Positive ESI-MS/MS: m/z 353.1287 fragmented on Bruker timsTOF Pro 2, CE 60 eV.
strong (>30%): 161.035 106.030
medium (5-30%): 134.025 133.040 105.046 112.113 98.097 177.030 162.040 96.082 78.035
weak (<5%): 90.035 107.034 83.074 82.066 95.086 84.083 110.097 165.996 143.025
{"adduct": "[M+H]+", "formula": "C15H20N4O4S", "groups": "primary amine; sulfonamide; benzene ring; piperidine; pyrimidine", "smiles": "CC1CCCN(S(=O)(=O)c2ccc3[nH]c(=O)[nH]c(=O)c3c2)C1CN"}
